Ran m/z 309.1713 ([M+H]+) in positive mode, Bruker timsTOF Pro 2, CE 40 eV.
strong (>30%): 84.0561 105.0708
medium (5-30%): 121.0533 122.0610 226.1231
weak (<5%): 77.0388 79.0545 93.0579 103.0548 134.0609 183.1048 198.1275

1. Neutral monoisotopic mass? 308.1637
2. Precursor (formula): C18H21N4O+
3. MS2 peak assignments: 226.1231 C15H16NO+, 134.0609 C8H8NO+, 122.0610 C7H8NO+, 105.0708 C8H9+, 103.0548 C8H7+, 93.0579 C6H7N+, 84.0561 C3H6N3+, 79.0545 C6H7+
4. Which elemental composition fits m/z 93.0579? C6H7N+
5. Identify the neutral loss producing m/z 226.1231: C3H5N3
6. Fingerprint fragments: 77.0388 = phenyl
7. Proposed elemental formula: C18H20N4O
8. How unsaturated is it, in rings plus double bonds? 11
9. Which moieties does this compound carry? aniline nitrogen, benzene ring
10. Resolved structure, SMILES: Cc1ccccc1COc1cccc(NCc2nncn2C)c1
